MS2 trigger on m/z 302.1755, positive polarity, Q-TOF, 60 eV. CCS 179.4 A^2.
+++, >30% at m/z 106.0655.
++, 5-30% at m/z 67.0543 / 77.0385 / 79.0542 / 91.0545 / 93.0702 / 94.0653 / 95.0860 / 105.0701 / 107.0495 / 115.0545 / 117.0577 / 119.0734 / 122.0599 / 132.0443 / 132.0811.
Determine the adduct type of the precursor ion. [M+H]+. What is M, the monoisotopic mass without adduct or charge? 301.1678. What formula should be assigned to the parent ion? C18H24NO3+. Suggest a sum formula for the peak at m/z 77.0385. C6H5+. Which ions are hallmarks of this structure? 91.0545 = benzyl/tropylium, 77.0385 = phenyl. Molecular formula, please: C18H23NO3. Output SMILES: CC(Cc1ccc(NC(=O)C2CCC=CCC2)cc1)C(=O)O.
